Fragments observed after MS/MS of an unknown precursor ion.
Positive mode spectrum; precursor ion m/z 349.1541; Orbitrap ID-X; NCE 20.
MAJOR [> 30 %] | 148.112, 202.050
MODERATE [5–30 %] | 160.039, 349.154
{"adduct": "[M+H]+", "formula": "C21H20N2O3", "smiles": "CC1CN(C(=O)CCN2C(=O)c3ccccc3C2=O)Cc2ccccc21"}
